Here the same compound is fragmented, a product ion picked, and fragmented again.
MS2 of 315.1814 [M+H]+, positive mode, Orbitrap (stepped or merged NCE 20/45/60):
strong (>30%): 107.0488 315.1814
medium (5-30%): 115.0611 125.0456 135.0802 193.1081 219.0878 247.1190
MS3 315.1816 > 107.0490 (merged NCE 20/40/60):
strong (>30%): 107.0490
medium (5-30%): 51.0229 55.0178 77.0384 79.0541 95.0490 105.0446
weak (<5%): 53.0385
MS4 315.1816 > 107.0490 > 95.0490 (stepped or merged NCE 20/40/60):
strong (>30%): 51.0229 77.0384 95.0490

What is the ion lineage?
C17H23N4O2+ -(C10H16N4O)-> C7H7O+ -(C)-> C6H7O+
Composition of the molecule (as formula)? C17H22N4O2
Predicted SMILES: CCOc1ccc(Cc2n[nH]c(NC3CCCC3)nc2=O)cc1
